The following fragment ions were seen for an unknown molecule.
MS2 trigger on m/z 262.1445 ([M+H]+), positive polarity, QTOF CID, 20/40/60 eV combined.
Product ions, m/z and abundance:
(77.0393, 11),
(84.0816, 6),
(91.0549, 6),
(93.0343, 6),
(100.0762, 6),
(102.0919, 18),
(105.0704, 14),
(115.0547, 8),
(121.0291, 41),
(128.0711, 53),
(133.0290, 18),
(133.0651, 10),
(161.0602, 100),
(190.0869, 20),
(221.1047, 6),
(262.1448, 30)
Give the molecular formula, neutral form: C15H19NO3. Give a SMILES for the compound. C=CCOc1ccccc1C(=O)N1CCC(CO)C1.
